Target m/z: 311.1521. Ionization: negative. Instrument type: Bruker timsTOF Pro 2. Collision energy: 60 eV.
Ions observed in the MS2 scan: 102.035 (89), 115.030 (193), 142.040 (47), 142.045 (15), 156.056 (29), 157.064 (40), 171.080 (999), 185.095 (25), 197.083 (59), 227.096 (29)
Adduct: [M-H]-
Neutral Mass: 312.1586
Precursor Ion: C17H19N4O2-
Fragments: 197.083 C11H9N4-, 171.080 C12H11O-, 142.040 C8H4N3-, 102.035 C7H4N-
Formula: C17H20N4O2
Rdbe: 10
Groups: amide, alcohol, benzene ring, pyrrolidine
Smiles: CCc1nc(-c2ccc(C(=O)N3CC(O)C4(CC4)C3)cc2)n[nH]1
